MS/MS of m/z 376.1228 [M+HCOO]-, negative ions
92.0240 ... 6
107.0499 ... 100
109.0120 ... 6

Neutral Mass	331.1242
Candidate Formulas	C18H21NO3S (+1.2 ppm), C10H17N7O6 (+1.7 ppm), C16H18FN5S (-6.3 ppm), C10H20ClF2N5O3 (+7.0 ppm); 55 CHNOPSFCl formulas within 10 ppm
Formula	C18H21NO3S
Fragments	109.0120 C6H5S-, 107.0499 C7H7O-
Smiles	Cc1cccc(OC(C)CNC(=O)c2cc3c(s2)CCOC3)c1
Instrument	Bruker timsTOF Pro 2
Collision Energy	60 eV
Ccs	195.9
